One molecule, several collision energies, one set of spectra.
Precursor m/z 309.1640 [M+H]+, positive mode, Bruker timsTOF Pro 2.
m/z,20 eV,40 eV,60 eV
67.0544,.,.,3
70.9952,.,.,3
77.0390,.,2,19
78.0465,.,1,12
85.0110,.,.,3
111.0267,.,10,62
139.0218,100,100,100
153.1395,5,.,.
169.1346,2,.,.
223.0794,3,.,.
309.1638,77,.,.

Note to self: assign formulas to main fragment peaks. 139.0218 C7H7OS+; 111.0267 C6H7S+; 78.0465 C6H6+; 77.0390 C6H5+
So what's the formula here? C16H24N2O2S
Resolved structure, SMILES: Cc1cc(C(=O)N2CCN(C3CCCC3O)CC2)c(C)s1
